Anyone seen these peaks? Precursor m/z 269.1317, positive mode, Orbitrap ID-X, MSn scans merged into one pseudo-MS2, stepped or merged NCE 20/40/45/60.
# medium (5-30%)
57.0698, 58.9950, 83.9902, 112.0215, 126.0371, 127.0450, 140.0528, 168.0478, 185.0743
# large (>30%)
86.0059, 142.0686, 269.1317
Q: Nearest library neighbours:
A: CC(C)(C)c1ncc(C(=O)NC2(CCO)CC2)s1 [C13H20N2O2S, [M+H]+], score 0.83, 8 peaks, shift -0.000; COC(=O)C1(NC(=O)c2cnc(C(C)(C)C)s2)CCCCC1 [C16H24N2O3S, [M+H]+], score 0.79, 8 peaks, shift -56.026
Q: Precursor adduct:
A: [M+H]+
Q: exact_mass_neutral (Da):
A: 268.1245
Q: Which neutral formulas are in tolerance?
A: C13H20N2O2S (-0.5 ppm), C13H17F5 (-2.3 ppm), C8H21ClN6S (+2.7 ppm); 9 CHNOPSFCl formulas within 5 ppm
Q: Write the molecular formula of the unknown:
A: C13H20N2O2S
Q: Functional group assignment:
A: amide, thiazole
Q: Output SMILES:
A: CC(C)(C)c1ncc(C(=O)NCC2CCCO2)s1
